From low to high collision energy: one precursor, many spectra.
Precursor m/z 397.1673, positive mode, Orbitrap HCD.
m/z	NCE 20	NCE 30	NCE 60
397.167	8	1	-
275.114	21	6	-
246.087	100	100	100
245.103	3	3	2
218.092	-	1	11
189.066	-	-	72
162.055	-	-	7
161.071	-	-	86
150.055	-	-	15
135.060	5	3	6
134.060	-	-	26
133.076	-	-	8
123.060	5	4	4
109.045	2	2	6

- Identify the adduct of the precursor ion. [M+H]+
- Key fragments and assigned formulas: 275.114 C13H15N4O3+; 246.087 C12H12N3O3+; 218.092 C11H12N3O2+; 189.066 C10H9N2O2+
- Identify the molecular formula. C21H21FN4O3
- Connectivity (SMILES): CCc1c(C(=O)N2CCC2c2cccc(F)c2)cnc2c1c(=O)n(C)c(=O)n2C
